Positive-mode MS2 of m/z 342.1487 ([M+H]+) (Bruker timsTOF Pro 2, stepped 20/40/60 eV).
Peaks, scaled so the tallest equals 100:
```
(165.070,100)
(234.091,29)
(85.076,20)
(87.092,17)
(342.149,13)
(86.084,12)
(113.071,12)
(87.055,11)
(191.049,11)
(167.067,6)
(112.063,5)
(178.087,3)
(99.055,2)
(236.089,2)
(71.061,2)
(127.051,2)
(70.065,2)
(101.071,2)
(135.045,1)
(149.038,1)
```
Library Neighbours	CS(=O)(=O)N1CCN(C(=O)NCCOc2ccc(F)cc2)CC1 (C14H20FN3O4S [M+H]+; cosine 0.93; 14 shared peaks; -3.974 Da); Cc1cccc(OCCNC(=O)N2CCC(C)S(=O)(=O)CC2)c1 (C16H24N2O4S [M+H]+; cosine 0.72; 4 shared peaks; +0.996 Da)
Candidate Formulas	C23H19NO2 (-0.5 ppm), C15H23N3O4S (+1.5 ppm), C12H25Cl2N5O2 (+8.5 ppm), C13H22F3N3O2S (+8.6 ppm); 53 CHNOPSFCl formulas within 10 ppm
Formula	C15H23N3O4S
Fragments	234.091 C8H16N3O3S+; 178.087 C10H12NO2+; 113.071 C5H9N2O+; 112.063 C5H8N2O+; 87.092 C4H11N2+; 87.055 C3H7N2O+; 86.084 C4H10N2+; 85.076 C4H9N2+
Rdbe	6
Groups	sulfonamide, urea, benzene ring, piperazine
Smiles	Cc1ccc(OCCNC(=O)N2CCN(S(C)(=O)=O)CC2)cc1
